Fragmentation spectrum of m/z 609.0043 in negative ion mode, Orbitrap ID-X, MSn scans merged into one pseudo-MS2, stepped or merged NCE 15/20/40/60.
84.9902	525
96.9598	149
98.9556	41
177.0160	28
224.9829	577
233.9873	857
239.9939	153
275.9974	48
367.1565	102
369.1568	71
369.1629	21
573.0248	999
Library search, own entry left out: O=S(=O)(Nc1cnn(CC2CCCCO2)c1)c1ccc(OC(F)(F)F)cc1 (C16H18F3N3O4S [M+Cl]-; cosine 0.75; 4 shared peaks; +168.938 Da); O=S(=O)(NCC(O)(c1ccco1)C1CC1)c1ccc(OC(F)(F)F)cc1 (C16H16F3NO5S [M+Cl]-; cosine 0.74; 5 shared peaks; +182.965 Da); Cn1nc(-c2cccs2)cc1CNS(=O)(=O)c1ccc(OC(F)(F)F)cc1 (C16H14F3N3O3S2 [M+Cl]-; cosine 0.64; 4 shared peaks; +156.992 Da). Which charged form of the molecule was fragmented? [M+Cl]-. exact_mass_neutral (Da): 574.0344. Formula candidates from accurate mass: C15H21Cl2F4N6O5PS (+0.7 ppm), C24H19Cl2F3N2O5S (+0.9 ppm), C20H12ClF5N8O3S (-2.2 ppm); 477 CHNOPSFCl formulas within 5 ppm. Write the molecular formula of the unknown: C24H19Cl2F3N2O5S. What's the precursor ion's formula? C24H19Cl3F3N2O5S-. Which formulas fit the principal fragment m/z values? 573.0248 C24H18Cl2F3N2O5S-; 96.9598 HO4S-; 84.9902 CF3O-. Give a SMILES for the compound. O=S(=O)(NC1COCC(n2c3ccc(Cl)cc3c3cc(Cl)ccc32)C1O)c1ccc(OC(F)(F)F)cc1. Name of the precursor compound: Anticancer agent 7.
